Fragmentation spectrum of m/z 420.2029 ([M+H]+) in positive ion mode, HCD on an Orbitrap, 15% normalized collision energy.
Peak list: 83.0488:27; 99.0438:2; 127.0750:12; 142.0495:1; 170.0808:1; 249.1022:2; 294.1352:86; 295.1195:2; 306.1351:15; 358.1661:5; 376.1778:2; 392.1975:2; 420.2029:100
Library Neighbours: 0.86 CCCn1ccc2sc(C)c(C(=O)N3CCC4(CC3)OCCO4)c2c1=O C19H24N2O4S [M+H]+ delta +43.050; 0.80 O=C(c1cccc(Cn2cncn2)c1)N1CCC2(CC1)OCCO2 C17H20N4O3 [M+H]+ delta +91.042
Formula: C23H25N5O3
Fragments: 306.1351 C17H16N5O+, 294.1352 C16H16N5O+, 83.0488 C5H7O+
Class: Organoheterocyclic compounds / Azoles
Smiles: CCc1ccc(-n2nnc(C(=O)N3CCC4(CC3)OCCO4)c2-c2cccnc2)cc1
